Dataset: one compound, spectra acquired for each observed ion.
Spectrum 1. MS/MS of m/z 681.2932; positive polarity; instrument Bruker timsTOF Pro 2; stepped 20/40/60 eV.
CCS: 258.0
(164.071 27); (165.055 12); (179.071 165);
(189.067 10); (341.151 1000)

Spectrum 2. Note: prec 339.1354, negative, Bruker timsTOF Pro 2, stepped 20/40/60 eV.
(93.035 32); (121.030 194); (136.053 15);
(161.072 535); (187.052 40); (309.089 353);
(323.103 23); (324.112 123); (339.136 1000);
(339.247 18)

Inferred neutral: 340.1430 from 681.2932 as [2M+H]+, 340.1427 from 339.1354 as [M-H]-
- So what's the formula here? C19H20N2O4
- Key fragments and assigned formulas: from the [M-H]- precursor, 324.112 C18H16N2O4-, 309.089 C17H13N2O4-, 187.052 C10H7N2O2-, 161.072 C9H9N2O-
- Candidate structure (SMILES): COc1ccc(C(=O)Nc2ccc3c(c2)CCNC3=O)c(C)c1OC
